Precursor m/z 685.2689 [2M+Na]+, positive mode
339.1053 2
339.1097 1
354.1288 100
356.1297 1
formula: C16H20F3NO3
instrument: Bruker timsTOF Pro 2
collision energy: 60 eV
ccs: 252.7
